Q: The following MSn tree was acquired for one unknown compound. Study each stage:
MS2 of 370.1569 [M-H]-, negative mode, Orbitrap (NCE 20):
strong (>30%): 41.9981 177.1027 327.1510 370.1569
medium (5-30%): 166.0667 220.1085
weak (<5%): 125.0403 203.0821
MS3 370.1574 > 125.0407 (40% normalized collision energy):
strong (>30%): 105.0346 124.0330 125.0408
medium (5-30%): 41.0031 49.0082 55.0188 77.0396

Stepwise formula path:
C20H21FN3O3- -(C13H15N3O2)-> C7H6FO-
FORMULA	C20H22FN3O3
SMILES	CC(=O)Nc1c(C)cc(NC(=O)NC2COc3ccc(F)cc3C2)cc1C
